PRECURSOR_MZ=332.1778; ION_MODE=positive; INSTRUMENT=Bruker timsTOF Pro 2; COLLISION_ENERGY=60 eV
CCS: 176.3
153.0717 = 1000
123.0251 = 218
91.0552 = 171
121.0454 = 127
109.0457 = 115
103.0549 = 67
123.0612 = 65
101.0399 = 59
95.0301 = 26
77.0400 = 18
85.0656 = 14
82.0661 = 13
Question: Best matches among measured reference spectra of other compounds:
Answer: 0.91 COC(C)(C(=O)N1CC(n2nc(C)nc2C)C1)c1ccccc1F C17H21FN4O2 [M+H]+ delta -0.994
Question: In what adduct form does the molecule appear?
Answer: [M+H]+
Question: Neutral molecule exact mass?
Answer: 331.1696
Question: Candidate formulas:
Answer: C18H22FN3O2 (+2.8 ppm), C11H27F2N5S2 (+8.8 ppm), C8H26FN9S2 (-9.5 ppm); 37 CHNOPSFCl formulas within 10 ppm
Question: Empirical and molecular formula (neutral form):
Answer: C18H22FN3O2
Question: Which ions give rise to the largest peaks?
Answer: 153.0717 C9H10FO+, 123.0612 C8H8F+, 121.0454 C8H6F+, 109.0457 C7H6F+
Question: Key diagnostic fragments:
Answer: 109.0457 = fluorobenzyl
Question: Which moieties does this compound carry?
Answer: amide; methoxy; benzene ring; piperidine; imidazole; aryl fluoride
Question: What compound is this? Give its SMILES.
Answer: COC(C)(C(=O)N1CCC(n2ccnc2)CC1)c1ccccc1F
